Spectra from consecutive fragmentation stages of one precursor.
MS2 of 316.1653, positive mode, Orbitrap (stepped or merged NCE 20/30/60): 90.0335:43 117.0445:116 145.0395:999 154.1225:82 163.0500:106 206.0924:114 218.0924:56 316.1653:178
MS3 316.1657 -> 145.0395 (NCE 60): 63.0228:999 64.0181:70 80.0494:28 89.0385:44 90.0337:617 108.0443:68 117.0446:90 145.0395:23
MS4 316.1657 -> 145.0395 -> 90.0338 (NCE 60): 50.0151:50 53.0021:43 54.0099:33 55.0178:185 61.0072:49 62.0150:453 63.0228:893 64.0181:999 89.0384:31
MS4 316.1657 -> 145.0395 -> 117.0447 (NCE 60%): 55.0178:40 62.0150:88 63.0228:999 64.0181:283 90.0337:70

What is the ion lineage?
C17H22N3O3+ -(C9H17NO2)-> C8H5N2O+ -(C2HNO)-> C6H4N+
C17H22N3O3+ -(C9H17NO2)-> C8H5N2O+ -(CO)-> C7H5N2+
adduct: [M+H]+
formula: C17H21N3O3
smiles: O=C(c1ccc2cccnn12)N1CCOC2(CCOCC2)CC1
